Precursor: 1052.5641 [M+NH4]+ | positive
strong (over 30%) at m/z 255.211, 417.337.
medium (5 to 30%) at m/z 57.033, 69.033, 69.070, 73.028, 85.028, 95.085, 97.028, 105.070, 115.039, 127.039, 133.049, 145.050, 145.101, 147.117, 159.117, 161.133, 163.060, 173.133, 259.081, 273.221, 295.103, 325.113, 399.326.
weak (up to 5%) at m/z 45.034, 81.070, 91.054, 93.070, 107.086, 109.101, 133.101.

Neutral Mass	1034.5298
Formula	C50H82O22
Fragments	417.337 C27H45O3+; 273.221 C19H29O+; 255.211 C19H27+; 147.117 C11H15+; 85.028 C4H5O2+
Np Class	Terpenoids > Steroids
Smiles	CC1CCC2(OC1)OC1CC3C4CCC5CC(OC6OC(CO)C(OC7OC(COC8OCC(O)C(O)C8O)C(OC8OC(CO)C(O)C(O)C8O)C(O)C7O)C(O)C6O)CCC5(C)C4CCC3(C)C1C2C
Reported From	Asparagus filicinus
Instrument	Orbitrap ID-X, MSn scans merged into one pseudo-MS2
Collision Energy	NCE 15/20/40/60 merged
